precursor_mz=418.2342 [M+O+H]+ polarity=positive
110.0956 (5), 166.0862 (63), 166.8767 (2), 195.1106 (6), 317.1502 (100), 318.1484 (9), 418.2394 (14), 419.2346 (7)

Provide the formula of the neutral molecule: C22H31N3O4. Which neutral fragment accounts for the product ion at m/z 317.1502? C5H11NO. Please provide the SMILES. Cc1occc1C(=O)N(C)CCN(CCN1CCCCC1)C(=O)c1ccoc1C. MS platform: Bruker timsTOF Pro 2. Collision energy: 20 eV. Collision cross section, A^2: 194.1.
